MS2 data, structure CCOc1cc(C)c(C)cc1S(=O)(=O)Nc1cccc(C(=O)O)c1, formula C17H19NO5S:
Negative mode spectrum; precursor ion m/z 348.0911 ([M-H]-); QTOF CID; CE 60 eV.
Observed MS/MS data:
Small (≤ 5 %) | 107.0509	185.0265
Medium (5–30 %) | 91.0552	92.0502	136.0423
Large (> 30 %) | 119.0507	135.0453
Collision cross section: 180.3
